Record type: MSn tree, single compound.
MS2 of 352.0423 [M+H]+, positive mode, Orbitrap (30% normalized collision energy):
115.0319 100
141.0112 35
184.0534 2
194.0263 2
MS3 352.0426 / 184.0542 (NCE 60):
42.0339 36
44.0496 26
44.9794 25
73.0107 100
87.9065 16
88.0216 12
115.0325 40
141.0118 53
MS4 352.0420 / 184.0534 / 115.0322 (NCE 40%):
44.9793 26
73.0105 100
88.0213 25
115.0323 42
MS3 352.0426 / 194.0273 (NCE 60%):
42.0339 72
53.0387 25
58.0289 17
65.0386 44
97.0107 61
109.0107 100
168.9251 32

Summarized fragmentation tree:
C14H14N3O4S2+, minus C7H4O3S gives C7H10N3OS+, minus C3H3NO gives C4H7N2S+
C14H14N3O4S2+, minus C5H6N2O2S gives C9H8NO2S+
FORMULA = C14H13N3O4S2
SMILES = Cc1cnc(NC(=O)C2=C(O)c3ccccc3S(=O)(=O)N2C)s1
NAME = meloxicam
